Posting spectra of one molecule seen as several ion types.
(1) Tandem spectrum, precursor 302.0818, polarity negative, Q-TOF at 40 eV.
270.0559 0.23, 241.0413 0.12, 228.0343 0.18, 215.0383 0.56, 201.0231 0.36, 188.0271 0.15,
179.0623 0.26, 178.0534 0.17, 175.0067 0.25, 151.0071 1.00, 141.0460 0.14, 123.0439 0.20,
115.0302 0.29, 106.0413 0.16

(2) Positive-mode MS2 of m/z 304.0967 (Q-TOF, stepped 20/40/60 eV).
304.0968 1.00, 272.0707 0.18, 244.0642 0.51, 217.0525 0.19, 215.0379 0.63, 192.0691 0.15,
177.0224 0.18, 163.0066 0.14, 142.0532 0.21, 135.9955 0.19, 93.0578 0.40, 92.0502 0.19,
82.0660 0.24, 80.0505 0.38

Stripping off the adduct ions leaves 303.0891 from 302.0818 as [M-H]-; 303.0894 from 304.0967 as [M+H]+.
Question: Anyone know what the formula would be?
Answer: C14H14ClN5O
Question: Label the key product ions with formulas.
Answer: from the [M+H]+ precursor, 217.0525 C12H10ClN2+; 215.0379 C12H8ClN2+; 142.0532 C9H6N2+; 82.0660 C5H8N+; 80.0505 C5H6N+
Question: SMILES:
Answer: c1(Cl)cc(N2CC(OC)C(c3c[nH]nn3)C2)ccc1C#N
